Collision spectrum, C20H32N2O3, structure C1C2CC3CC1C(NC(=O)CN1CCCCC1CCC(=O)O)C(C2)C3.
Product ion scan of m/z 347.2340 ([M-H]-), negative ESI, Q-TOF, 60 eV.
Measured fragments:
x=92.050 y=63 [C6H6N-] | x=150.128 y=600 [C10H16N-] | x=152.106 y=135 [C9H14NO-] | x=168.104 y=419 [C9H14NO2-]
x=178.123 y=59 [C11H16NO-] | x=207.150 y=241 [C12H19N2O-] | x=303.245 y=999 [C19H31N2O-] | x=347.234 y=128 [C20H31N2O3-]
